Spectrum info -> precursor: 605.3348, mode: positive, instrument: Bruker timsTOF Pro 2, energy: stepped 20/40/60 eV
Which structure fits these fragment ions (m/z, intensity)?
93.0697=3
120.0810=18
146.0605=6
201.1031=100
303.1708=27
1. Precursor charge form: [2M+H]+
2. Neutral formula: C17H22N2O3
3. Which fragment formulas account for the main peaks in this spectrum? 303.1708 C17H23N2O3+, 201.1031 C12H13N2O+, 120.0810 C8H10N+
4. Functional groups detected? urea, benzene ring, alkyne
5. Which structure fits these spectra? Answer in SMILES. C#CCNC(=O)NCc1ccc(COC2CCOCC2)cc1
